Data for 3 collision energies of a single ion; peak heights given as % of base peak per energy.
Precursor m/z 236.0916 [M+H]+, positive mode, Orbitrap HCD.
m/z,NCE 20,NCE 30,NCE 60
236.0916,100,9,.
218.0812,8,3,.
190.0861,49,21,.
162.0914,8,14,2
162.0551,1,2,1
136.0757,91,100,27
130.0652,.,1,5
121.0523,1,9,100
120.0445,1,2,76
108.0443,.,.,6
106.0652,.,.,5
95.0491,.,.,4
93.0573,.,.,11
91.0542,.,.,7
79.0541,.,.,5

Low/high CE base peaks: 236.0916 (C12H14NO4+) / 121.0523 (C7H7NO+).
Q: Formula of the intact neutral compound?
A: C12H13NO4
Q: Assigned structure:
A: COc1ccccc1N1CC(C(=O)O)CC1=O
